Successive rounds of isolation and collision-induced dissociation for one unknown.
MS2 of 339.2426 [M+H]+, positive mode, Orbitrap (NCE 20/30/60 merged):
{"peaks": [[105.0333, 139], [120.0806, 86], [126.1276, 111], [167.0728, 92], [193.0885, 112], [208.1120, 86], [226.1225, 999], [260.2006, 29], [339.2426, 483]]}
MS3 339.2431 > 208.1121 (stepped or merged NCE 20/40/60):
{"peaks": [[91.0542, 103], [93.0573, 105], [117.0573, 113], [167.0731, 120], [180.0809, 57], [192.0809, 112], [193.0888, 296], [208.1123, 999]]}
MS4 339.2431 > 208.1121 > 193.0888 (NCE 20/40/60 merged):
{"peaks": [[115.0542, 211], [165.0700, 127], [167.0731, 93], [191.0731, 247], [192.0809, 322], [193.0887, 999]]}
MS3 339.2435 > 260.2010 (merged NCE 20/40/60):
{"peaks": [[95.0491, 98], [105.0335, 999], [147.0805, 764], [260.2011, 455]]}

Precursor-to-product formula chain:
C22H31N2O+ -(C7H17NO)-> C15H14N+ -(CH3)-> C14H11N+
C22H31N2O+ -(C5H5N)-> C17H26NO+
- Molecular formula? C22H30N2O
- Compound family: Benzenoids > Benzene and substituted derivatives > Phenylbutylamines
- What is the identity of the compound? Pirmenol
- Translate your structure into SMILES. CC1CCCC(C)N1CCCC(O)(c1ccccc1)c1ccccn1
